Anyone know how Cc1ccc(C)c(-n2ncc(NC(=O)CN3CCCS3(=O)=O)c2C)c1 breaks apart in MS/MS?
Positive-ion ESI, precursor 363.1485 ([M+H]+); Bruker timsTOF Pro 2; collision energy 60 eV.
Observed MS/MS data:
{"mz": [228.114, 213.091, 158.094, 134.028, 185.103, 159.099, 146.097, 105.070, 186.079, 186.108, 170.085, 144.081, 173.108, 70.066, 214.135, 187.120, 132.081, 184.092, 143.074, 201.102], "intensity": [100.0, 62.9, 57.7, 45.9, 40.6, 32.5, 27.6, 25.0, 24.4, 22.4, 21.8, 20.3, 19.8, 14.0, 13.6, 13.6, 13.3, 12.3, 12.2, 11.8], "label": ["C13H14N3O+", "", "", "C4H8NO2S+", "", "", "", "C8H9+", "", "", "", "", "C11H13N2+", "C4H8N+", "C13H16N3+", "", "", "", "", ""]}
CCS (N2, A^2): 189.5
